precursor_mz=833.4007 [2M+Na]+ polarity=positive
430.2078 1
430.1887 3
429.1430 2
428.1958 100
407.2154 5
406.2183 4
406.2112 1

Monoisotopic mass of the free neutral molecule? 405.2052
What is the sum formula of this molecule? C24H27N3O3
Instrument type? Bruker timsTOF Pro 2
Energy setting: 40 eV
Collision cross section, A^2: 283.3
